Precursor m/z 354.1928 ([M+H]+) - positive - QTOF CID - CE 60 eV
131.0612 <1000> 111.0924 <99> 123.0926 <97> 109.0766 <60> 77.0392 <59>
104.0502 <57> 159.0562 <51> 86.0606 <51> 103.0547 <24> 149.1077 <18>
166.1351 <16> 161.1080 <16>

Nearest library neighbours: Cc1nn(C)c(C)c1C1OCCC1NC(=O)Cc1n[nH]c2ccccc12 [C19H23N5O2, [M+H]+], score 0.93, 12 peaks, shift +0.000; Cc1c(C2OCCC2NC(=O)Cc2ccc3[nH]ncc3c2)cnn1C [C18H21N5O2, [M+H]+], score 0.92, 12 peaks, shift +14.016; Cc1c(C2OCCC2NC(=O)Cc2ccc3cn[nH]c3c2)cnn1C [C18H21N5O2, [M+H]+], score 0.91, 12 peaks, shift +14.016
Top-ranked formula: C19H23N5O2
Interpreted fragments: 159.0562 C9H7N2O+; 131.0612 C8H7N2+; 123.0926 C7H11N2+; 111.0924 C6H11N2+; 109.0766 C6H9N2+; 104.0502 C7H6N+; 86.0606 C4H8NO+; 77.0392 C6H5+
What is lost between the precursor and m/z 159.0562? C10H17N3O
Annotated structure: Cc1nn(C)c(C)c1C1OCCC1NC(=O)Cc1ccc2[nH]ncc2c1
